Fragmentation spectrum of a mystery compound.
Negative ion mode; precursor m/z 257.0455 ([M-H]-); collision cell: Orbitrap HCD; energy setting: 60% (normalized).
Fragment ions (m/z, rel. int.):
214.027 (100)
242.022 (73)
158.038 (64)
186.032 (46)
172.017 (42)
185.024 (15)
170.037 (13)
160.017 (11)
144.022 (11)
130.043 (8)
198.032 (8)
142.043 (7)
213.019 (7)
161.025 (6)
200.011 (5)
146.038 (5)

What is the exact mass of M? 258.0528. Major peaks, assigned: 242.022 C13H6O5-, 214.027 C12H6O4-, 213.019 C12H5O4-, 198.032 C12H6O3-. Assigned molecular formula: C14H10O5. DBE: 10. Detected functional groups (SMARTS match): phenol; methoxy; benzene ring. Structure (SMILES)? Oc1cc(OC)c2c(=O)c3ccc(O)cc3oc2c1.
